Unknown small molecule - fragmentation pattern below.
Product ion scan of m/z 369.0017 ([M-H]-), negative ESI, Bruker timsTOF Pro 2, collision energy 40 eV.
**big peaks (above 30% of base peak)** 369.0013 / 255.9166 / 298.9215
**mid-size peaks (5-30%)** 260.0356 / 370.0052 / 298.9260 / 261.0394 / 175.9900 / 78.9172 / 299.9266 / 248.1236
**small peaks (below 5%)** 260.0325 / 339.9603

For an [M-H]- ion, the uncharged species has mass 369.0017 + 1.0073 = 370.0090 Da.
Allowing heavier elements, C15H16BrClN2O2 fits at +1.6 ppm (RDBE 8).
Key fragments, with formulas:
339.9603 C13H10BrClN2O2-, loss of C2H5
298.9215 C10H5BrClN2O2-, loss of C5H10
260.0356 C13H9ClN2O2-, loss of C2H6Br
255.9166 C9H4BrClNO-, loss of C6H11NO
175.9900 C9H3ClNO-, loss of C6H12BrNO
78.9172 Br-, loss of C15H15ClN2O2; bromide
Hit: 6-bromo-8-chloro-N-(2-methylbutan-2-yl)-4-oxo-1,4-dihydroquinoline-3-carboxamide, C15H16BrClN2O2, CCC(C)(C)NC(=O)c1c[nH]c2c(Cl)cc(Br)cc2c1=O
